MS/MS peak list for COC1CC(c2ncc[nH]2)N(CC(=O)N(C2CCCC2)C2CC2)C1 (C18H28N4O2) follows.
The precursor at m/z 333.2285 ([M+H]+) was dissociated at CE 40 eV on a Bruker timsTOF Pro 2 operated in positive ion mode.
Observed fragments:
strong (>30%): 80.050 265.192 165.103
medium (5-30%): 233.166 114.092 112.077 180.114
